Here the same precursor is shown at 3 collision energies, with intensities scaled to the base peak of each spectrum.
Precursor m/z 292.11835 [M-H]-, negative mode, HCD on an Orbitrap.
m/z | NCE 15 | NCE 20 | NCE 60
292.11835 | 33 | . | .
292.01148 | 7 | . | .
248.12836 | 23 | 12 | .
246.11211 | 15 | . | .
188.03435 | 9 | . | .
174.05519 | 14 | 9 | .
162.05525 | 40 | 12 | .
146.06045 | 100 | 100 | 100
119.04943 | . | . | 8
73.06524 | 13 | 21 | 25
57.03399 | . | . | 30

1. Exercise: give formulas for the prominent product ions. 248.12836 C14H18NO3-; 246.11211 C14H16NO3-; 174.05519 C10H8NO2-; 162.05525 C9H8NO2-; 146.06045 C9H8NO-; 73.06524 C4H9O-; 57.03399 C3H5O-
2. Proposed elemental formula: C15H19NO5
3. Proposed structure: CC(C)(C)OC(=O)N1CCc2cc(O)ccc2C1C(=O)O
